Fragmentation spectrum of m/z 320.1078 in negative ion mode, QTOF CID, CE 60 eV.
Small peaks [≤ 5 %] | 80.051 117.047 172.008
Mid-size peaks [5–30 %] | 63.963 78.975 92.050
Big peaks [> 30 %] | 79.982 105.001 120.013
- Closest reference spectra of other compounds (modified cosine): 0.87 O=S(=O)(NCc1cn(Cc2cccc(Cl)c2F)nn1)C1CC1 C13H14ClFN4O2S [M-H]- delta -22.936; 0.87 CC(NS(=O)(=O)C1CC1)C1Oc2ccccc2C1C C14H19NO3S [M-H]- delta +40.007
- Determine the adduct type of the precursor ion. [M-H]-
- Formula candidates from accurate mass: C9H18F3N3O6 (+1.0 ppm), C15H19N3O3S (+1.1 ppm), C11H22ClF2NO5 (-1.2 ppm), C10H20ClN7OS (+3.8 ppm), C11H15N9OS (+9.5 ppm); 51 CHNOPSFCl formulas within 10 ppm
- What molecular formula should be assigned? C15H19N3O3S
- Label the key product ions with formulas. 120.013 C3H6NO2S-, 105.001 C3H5O2S-, 79.982 H2NO2S-
- Structure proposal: O=C1CC(NS(=O)(=O)C2CC2)C(c2cccnc2)N1C1CC1
